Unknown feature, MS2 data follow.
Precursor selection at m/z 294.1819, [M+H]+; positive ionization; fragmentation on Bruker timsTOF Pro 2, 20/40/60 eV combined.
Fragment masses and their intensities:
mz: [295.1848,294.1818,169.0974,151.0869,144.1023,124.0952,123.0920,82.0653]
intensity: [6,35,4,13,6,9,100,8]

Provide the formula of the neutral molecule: C15H23N3O3. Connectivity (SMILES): O=C(O)C(C)CN(C(=O)Cc1c(C)nn(C)c1C)C1CC1. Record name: 3-[N-cyclopropyl-2-(1,3,5-trimethyl-1H-pyrazol-4-yl)acetamido]-2-methylpropanoic acid.
